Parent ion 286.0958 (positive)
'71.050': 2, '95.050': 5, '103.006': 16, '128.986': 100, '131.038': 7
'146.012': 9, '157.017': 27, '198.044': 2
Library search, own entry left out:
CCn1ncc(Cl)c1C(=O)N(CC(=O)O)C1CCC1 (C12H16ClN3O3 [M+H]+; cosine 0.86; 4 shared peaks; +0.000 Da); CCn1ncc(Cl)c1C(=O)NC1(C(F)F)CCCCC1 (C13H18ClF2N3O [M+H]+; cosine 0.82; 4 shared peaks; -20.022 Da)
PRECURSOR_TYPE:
[M+H]+
Which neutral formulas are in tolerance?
C8H17FN3O5P (-1.6 ppm), C12H16ClN3O3 (+1.8 ppm), C11H21Cl2NO3 (-4.6 ppm); 30 CHNOPSFCl formulas within 10 ppm
MolecularFormula:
C12H16ClN3O3
What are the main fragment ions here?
157.017 C6H6ClN2O+; 146.012 C4H5ClN3O+; 131.038 C5H8ClN2+; 128.986 C4H2ClN2O+; 103.006 C3H4ClN2+; 95.050 C6H7O+
What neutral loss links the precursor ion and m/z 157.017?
C6H11NO2
Structure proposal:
CCn1ncc(Cl)c1C(=O)NC1(CC(=O)O)CCC1
Can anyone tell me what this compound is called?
2-[1-(4-chloro-1-ethyl-1H-pyrazole-5-amido)cyclobutyl]acetic acid
Which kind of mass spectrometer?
Bruker timsTOF Pro 2
Energy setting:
40 eV
CCS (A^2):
163.9
